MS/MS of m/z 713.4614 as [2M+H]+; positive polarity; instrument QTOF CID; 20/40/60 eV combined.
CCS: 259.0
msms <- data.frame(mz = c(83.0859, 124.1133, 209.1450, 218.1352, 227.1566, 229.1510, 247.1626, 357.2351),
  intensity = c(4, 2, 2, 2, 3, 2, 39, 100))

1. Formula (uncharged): C19H30F2N2O2
2. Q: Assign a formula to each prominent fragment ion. 357.2351 C19H31F2N2O2+, 247.1626 C12H21F2N2O+, 83.0859 C6H11+
3. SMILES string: CC(C(=O)N1CCC(C2(NC(=O)CC(C)(F)F)CC2)CC1)C1CCC1
